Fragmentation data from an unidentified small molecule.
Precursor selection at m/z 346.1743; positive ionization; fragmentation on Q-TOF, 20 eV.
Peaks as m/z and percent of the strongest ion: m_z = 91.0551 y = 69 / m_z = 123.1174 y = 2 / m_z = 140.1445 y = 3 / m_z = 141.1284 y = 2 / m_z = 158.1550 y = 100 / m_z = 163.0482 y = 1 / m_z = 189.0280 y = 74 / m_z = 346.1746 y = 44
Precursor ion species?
[M+H]+
What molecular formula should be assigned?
C16H22F3N3O2
Which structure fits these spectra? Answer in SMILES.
CC(C)CC1(CO)CCCN1C(=O)Nc1ccc(C(F)(F)F)nc1
